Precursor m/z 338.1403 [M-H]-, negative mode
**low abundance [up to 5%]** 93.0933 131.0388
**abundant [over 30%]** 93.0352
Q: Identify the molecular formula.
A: C20H21NO4
Q: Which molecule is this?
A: 1-[2-(phenoxymethyl)benzoyl]piperidine-3-carboxylic acid
Q: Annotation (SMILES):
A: O=C(O)C1CCCN(C(=O)c2ccccc2COc2ccccc2)C1
Q: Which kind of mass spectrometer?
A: Bruker timsTOF Pro 2
Q: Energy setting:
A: 40 eV
Q: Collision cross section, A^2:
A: 182.0
